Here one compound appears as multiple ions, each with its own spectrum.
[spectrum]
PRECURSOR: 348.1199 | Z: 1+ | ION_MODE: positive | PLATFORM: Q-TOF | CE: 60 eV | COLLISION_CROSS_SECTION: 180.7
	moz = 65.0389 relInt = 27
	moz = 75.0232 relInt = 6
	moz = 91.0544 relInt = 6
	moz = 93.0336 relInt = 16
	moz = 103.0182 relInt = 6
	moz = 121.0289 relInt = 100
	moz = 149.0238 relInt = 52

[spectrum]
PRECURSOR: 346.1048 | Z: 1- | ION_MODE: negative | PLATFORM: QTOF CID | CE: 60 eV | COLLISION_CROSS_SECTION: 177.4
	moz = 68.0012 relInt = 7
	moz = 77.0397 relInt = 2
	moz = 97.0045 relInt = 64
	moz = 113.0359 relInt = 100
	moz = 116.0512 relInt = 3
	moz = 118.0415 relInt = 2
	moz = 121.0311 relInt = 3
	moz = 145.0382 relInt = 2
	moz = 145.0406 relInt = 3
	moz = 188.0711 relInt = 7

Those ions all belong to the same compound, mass 347.1126 from 348.1199 as [M+H]+, 347.1121 from 346.1048 as [M-H]-.
1. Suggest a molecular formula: C16H17N3O6
2. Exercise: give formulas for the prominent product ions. from the [M+H]+ precursor, 149.0238 C8H5O3+, 121.0289 C7H5O2+, 103.0182 C7H3O+, 93.0336 C6H5O+, 91.0544 C7H7+
3. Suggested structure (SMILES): C1(c2noc(COC)n2)COCCN1C(=O)c1cccc(C(=O)O)c1
